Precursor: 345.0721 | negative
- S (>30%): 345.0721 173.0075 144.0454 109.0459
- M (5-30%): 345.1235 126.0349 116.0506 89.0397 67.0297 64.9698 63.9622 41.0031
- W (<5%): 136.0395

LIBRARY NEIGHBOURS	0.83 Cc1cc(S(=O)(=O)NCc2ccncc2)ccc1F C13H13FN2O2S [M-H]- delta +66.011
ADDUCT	[M-H]-
FORMULA	C17H15FN2O3S
SMILES	Cc1cc(F)ccc1S(=O)(=O)NCc1cccnc1-c1ccco1
INSTRUMENT	Orbitrap ID-X, MSn scans merged into one pseudo-MS2
COLLISION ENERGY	NCE 20/40/45/60 merged
